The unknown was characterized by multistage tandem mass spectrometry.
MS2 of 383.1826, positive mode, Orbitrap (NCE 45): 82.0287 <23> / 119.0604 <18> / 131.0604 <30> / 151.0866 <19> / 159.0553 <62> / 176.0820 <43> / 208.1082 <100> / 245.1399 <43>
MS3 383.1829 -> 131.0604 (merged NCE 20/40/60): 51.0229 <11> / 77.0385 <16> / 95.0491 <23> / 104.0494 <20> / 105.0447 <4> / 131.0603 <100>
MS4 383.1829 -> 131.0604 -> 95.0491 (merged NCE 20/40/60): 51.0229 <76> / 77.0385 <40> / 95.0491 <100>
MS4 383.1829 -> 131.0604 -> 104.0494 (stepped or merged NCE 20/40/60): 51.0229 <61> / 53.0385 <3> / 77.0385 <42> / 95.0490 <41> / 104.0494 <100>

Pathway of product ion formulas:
C19H23N6O3+ -(C11H16N4O3)-> C8H7N2+ -(CHN)-> C7H6N+
Adduct: [M+H]+
Formula: C19H22N6O3
Smiles: Cn1c(N2CCC(NC(=O)Cn3cnc4ccccc43)C2)cc(=O)n(C)c1=O
